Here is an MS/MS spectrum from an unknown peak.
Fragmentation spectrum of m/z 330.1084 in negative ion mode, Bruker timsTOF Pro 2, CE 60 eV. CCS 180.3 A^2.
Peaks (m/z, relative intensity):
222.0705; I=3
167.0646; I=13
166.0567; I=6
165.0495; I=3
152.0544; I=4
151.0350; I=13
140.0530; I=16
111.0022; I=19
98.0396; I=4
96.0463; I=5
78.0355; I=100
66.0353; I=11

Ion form [M-H]-; neutral M computed as 330.1084 + 1.0073 = 331.1157.
57 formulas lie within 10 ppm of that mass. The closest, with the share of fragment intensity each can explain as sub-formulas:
C14H19F2N3O2S -2.8 ppm, 100%
C14H16F3N3O3 +3.9 ppm, 100%
C10H15F2N9S +5.3 ppm, 100%
Tie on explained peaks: C14H19F2N3O2S vs C14H16F3N3O3. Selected C14H19F2N3O2S at -2.8 ppm, RDBE 6.
How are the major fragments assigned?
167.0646 C8H11N2S-, loss of C6H7F2NO2
166.0567 C8H10N2S-, loss of C6H8F2NO2
152.0544 C8H10NS-, loss of C6H8F2N2O2
111.0022 C4H3N2S-, loss of C10H15F2NO2
66.0353 C4H4N-, loss of C10H14F2N2O2S
Fragment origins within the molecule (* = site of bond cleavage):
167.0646 *Nc1nc2c(s1)CCC2(C)C
166.0567 *Nc1nc2c(s1)CCC2(C)C
152.0544 *c1nc2c(s1)CCC2(C)C
All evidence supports C14H19F2N3O2S with the connectivity CC1(C)CCc2sc(NC(=O)N3CCOCC(F)(F)C3)nc21.
